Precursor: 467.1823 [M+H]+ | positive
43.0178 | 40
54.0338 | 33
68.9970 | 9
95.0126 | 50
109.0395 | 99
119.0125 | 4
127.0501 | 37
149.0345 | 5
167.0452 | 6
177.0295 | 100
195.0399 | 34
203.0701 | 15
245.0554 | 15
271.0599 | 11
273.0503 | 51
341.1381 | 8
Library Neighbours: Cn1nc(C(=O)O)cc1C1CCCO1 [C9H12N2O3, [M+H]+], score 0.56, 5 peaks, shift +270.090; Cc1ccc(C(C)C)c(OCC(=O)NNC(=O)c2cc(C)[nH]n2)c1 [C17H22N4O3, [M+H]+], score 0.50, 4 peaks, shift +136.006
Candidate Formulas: C15H33ClFN4O7P (-2.0 ppm), C25H26N2O7 (+2.2 ppm), C21H25F3N6OS (-2.7 ppm), C24H21F3N6O (+4.6 ppm); 137 CHNOPSFCl formulas within 5 ppm
Formula: C25H26N2O7
Fragments: 273.0503 C13H9N2O5+, 195.0399 C8H7N2O4+, 177.0295 C8H5N2O3+, 127.0501 C5H7N2O2+, 109.0395 C5H5N2O+, 95.0126 C5H3O2+, 54.0338 C3H4N+, 43.0178 C2H3O+
Smiles: C1(O)=C(C(=O)c2ccco2)C(c2ccc(OCCC(C)C)c(OC)c2)N(c2cc(C)on2)C1=O
Instrument: Orbitrap ID-X, MSn scans merged into one pseudo-MS2
Collision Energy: stepped or merged NCE 15/20/40/60
